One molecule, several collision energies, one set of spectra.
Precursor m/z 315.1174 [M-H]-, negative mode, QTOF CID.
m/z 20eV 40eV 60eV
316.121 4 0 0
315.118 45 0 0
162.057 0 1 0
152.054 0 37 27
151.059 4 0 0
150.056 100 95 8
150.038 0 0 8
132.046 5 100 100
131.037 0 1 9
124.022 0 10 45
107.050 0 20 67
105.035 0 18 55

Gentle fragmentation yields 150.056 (C8H8NO2-) as the main ion, while stronger fragmentation makes 132.046 (C8H6NO-) the main ion.
Give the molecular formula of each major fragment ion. 152.054 C8H10NS-, 150.056 C8H8NO2-, 132.046 C8H6NO-, 124.022 C6H6NS-, 107.050 C7H7O-, 105.035 C7H5O-. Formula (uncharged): C17H20N2O2S. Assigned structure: Cc1ccc(O)c(C(=O)NCCc2nc3c(s2)CCCC3)c1.
